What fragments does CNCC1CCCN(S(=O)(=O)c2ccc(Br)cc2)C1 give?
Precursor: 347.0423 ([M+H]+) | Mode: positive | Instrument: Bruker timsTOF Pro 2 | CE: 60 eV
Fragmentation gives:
74.015:2 75.024:5 76.031:8 82.065:30 96.081:11 154.950:100 182.957:6 184.954:8 218.910:5
CCS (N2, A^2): 170.7
